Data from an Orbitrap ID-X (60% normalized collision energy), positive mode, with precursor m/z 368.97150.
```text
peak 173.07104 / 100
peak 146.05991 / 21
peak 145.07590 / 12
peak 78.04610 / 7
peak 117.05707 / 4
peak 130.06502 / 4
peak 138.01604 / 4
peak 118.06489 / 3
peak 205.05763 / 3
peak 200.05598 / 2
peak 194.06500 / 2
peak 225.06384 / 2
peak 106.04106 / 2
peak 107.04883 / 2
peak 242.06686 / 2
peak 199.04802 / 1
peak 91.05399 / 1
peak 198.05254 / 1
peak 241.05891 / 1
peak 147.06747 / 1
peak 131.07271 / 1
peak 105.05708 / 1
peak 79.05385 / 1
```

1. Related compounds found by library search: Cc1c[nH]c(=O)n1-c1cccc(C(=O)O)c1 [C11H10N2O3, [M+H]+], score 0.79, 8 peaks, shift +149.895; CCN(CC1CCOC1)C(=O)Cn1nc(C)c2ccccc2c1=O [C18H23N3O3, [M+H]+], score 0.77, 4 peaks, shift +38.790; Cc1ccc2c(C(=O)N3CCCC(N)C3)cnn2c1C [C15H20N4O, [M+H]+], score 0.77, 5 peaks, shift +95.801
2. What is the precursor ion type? [M+H]+
3. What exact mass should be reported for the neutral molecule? 367.9633
4. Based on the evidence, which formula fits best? C11H8F3IN2O
5. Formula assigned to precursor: C11H9F3IN2O+
6. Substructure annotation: benzene ring; pyrazole; trifluoromethyl
7. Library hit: 1-(4-iodo-2-methylphenyl)-3-(trifluoromethyl)-1H-pyrazol-5-ol
8. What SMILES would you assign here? Ic1ccc(-n2[nH]c(C(F)(F)F)cc2=O)c(C)c1
